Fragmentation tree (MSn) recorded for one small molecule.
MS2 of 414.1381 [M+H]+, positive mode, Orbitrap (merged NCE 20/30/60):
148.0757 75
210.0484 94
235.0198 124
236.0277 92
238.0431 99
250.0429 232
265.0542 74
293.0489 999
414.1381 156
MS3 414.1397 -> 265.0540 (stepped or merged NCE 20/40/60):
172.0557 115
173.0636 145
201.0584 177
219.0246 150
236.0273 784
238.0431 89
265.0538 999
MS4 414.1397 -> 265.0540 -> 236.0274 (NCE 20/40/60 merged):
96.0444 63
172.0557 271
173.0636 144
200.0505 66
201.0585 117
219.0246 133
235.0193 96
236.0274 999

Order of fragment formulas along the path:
C22H22ClFN3O2+ -(C9H11NO)-> C13H11ClFN2O+ -(CH3N)-> C12H8ClFNO+
formula: C22H21ClFN3O2
smiles: Cc1ccc(C)c(NC(=O)N2CCc3c(c(=O)c4ccc(Cl)c(F)c4n3C)C2)c1
